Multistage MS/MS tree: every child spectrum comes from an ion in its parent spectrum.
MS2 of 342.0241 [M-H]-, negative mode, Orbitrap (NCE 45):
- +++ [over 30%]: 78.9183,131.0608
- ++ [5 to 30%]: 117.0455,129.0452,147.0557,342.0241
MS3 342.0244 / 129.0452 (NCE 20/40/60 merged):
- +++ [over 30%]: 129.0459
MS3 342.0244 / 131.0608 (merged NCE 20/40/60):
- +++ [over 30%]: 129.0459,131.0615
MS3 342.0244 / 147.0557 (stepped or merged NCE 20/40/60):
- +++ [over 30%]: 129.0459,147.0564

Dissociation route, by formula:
C16H13BrN3O-, minus C8H8BrNO gives C8H5N2-
C16H13BrN3O-, minus C8H6BrNO gives C8H7N2-
- So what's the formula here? C16H14BrN3O
- Enter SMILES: O=C(Cc1c[nH]c2ncccc12)NCc1cccc(Br)c1
- Name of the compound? N-[(3-BROMOPHENYL)METHYL]-2-{1H-PYRROLO[2,3-B]PYRIDIN-3-YL}ACETAMIDE
